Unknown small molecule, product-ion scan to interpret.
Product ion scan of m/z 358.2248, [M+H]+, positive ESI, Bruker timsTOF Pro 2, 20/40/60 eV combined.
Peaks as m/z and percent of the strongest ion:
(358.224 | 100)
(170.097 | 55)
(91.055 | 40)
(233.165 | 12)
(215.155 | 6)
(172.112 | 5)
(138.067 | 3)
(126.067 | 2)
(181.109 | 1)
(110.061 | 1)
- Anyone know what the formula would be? C19H27N5O2
- Moieties: alcohol; tertiary amine; benzene ring; pyrrolidine
- Top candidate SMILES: CN(Cc1nnc2n1CCOC2)CC1(O)CCN(Cc2ccccc2)C1
